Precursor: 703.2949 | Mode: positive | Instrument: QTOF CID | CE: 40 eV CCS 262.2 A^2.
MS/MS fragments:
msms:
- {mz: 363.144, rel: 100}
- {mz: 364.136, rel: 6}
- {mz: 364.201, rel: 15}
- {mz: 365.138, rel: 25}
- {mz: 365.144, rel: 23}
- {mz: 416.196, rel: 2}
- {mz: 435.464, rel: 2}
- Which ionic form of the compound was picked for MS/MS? [2M+Na]+
- Give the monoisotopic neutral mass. 340.1535
- Formula: C18H20N4O3
